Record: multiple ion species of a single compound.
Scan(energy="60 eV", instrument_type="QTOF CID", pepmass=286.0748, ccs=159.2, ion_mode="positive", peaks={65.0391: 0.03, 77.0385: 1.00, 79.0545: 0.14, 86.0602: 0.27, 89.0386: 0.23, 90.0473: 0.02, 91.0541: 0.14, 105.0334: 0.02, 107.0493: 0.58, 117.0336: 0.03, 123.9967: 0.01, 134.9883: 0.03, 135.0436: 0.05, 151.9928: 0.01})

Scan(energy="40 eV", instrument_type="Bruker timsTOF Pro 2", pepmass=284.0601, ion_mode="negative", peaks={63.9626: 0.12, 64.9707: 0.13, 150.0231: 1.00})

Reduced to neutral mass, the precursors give 285.0675 from 286.0748 as [M+H]+; 285.0674 from 284.0601 as [M-H]-.
Question: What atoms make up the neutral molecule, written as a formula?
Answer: C12H15NO5S
Question: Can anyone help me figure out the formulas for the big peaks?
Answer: from the [M+H]+ precursor, 107.0493 C7H7O+; 91.0541 C7H7+; 89.0386 C7H5+; 86.0602 C4H8NO+; 77.0385 C6H5+
Question: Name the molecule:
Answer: 4-methyl-3-(morpholine-4-sulfonyl)benzoic acid
Question: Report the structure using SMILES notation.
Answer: Cc1ccc(C(=O)O)cc1S(=O)(=O)N1CCOCC1
